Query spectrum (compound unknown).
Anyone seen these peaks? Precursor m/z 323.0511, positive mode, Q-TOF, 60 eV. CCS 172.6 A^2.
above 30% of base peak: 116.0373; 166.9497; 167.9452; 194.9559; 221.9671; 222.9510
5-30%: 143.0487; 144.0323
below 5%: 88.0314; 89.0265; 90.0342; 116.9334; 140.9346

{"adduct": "[M+H]+", "formula": "C13H15BrN4O", "smiles": "CC1CN(C(=O)c2n[nH]c3ccc(Br)cc23)CCN1"}
